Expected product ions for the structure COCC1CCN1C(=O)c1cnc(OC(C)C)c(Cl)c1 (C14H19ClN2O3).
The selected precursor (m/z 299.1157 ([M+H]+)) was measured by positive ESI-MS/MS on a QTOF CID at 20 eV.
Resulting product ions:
{"peakList": [[70.0656,35,"C4H8N+"],[102.0919,4,"C5H12NO+"],[155.9854,100,"C6H3ClNO2+"],[198.0323,48,"C9H9ClNO2+"],[225.0431,12,"C10H10ClN2O2+"],[257.0682,19,"C11H14ClN2O3+"],[267.0878,3,"C13H16ClN2O2+"],[299.1161,37,"C14H20ClN2O3+"]]}
